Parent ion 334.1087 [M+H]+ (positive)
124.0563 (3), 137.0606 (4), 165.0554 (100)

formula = C17H16FNO5
fragments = 124.0563 C7H7FN+
smiles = COc1cc(OC)cc(C(=O)NC(C(=O)O)c2ccccc2F)c1
instrument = Bruker timsTOF Pro 2
collision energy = 20 eV
ccs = 176.6
